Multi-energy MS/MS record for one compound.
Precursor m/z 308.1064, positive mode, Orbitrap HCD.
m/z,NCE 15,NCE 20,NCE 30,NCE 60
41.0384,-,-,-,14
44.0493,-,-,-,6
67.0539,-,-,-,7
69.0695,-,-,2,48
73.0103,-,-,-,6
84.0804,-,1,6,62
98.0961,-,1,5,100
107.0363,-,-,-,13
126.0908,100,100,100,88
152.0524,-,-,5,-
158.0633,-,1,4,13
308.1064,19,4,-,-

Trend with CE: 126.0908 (C7H12NO+) dominant early, 98.0961 (C6H12N+) dominant late.
1. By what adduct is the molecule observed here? [M+H]+
2. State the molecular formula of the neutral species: C14H17N3O3S
3. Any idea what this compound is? 1-methyl-3-({[5-(2-methylfuran-3-yl)-1,3,4-oxadiazol-2-yl]sulfanyl}methyl)piperidin-2-one
4. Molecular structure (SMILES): Cc1occc1-c1nnc(SCC2CCCN(C)C2=O)o1
